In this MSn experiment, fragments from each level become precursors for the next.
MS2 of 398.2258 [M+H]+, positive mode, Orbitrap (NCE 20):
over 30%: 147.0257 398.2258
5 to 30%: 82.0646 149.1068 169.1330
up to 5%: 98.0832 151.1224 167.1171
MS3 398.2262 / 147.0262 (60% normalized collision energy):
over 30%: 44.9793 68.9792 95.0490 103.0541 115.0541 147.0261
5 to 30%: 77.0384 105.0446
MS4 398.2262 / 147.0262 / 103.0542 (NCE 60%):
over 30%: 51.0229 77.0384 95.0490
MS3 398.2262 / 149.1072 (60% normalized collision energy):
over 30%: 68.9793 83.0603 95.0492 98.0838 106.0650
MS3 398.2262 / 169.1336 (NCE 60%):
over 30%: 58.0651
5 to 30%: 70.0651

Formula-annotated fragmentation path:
C23H32N3OS+, minus C14H25N3O gives C9H7S+, minus CS gives C8H7+
C23H32N3OS+, minus C14H19NOS gives C9H13N2+
C23H32N3OS+, minus C14H15NS gives C9H17N2O+
Which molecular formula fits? C23H31N3OS
Give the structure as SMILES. CN1CCN(CC#CCOC2CCN(Cc3csc4ccccc34)CC2)CC1
